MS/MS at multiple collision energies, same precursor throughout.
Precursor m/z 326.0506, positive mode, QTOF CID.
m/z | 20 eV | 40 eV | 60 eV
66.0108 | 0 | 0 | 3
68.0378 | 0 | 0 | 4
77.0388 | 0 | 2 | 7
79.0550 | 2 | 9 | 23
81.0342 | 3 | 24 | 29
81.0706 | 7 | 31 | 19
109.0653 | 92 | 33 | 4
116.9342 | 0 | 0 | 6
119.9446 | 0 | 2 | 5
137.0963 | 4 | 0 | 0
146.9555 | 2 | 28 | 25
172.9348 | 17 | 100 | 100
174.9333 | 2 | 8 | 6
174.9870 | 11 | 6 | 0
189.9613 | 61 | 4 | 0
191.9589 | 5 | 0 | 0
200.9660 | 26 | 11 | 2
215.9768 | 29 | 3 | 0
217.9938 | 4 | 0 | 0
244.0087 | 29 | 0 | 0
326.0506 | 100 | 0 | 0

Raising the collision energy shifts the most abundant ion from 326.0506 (C13H17BrN3O2+) to 172.9348 (C4H2BrN2O+).
Ionization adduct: [M+H]+. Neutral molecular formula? C13H16BrN3O2. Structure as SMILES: CCn1ncc(Br)c1C(=O)NC(C)Cc1ccco1.
